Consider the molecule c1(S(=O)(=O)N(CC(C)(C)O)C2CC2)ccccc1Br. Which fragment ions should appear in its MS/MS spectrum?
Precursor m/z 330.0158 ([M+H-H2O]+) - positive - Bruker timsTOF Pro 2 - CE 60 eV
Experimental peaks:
154.950 : 100 "C6H4Br+";
82.066 : 53 "C5H8N+";
76.031 : 33 "C6H4+";
75.024 : 23 "C6H3+";
94.066 : 23 "C6H8N+";
108.081 : 11 "C7H10N+";
68.050 : 8 "C4H6N+";
80.051 : 8 "C5H6N+";
96.081 : 7 "C6H10N+";
67.043 : 7 "C4H5N+";
96.004 : 4 "C5H4S+";
91.055 : 4 "C7H7+";
74.016 : 3 "C6H2+";
79.055 : 3 "C6H7+";
81.059 : 3 "C5H7N+";
115.055 : 3;
95.074 : 2 "C6H9N+"
Collision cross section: 152.6
